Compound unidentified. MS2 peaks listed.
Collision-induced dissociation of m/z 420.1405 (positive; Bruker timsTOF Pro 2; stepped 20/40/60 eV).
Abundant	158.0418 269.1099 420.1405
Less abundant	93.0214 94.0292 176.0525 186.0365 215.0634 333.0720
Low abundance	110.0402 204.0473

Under [M+H]+, neutral M equals 420.1405 - 1.0073 = 419.1332 Da.
Taking C17H23F2N3O5S from the 178 candidates at 10 ppm (+1.4 ppm error, RDBE 7).
Taking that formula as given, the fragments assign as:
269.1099 C13H15F2N2O2+, loss of C4H9NO3S
186.0365 C8H6F2NO2+, loss of C9H18N2O3S
158.0418 C7H6F2NO+, loss of C10H18N2O4S
94.0292 C5H4NO+, loss of C12H20F2N2O4S
93.0214 C5H3NO+, loss of C12H21F2N2O4S
Fragment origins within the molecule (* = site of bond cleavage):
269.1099 *C1CCCN(C(=O)c2cccc(OCC(F)F)n2)C1
186.0365 *C(=O)c1cccc(OCC(F)F)n1
158.0418 *c1cccc(OCC(F)F)n1
94.0292 *Oc1cccc(*)n1
Answer: C17H23F2N3O5S, c1ccc(C(=O)N2CCCC(S(=O)(=O)N3CCOCC3)C2)nc1OCC(F)F
